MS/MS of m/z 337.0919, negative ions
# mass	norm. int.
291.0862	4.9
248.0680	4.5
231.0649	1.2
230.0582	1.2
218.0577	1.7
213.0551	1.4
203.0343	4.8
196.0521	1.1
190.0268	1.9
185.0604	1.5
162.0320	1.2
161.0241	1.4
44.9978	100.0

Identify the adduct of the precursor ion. [M+HCOO]-. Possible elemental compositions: C14H11F3N4 (+0.4 ppm), C7H19F2N4O2PS (+0.9 ppm), C6H15F3N6O2S (+2.6 ppm), C15H16O6 (-3.4 ppm); 19 CHNOPSFCl formulas within 5 ppm. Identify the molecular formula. C15H16O6. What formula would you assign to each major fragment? 291.0862 C15H15O6-, 248.0680 C13H12O5-, 203.0343 C11H7O4-, 44.9978 CHO2-. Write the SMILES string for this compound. COc1cc(O)c2c(c1)C1=CC(O)C(O)CC1(C)OC2=O. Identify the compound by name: Altenuene. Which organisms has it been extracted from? Alternaria alternata, Alternaria tenuis, among others. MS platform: Orbitrap ID-X. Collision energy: NCE 60%.
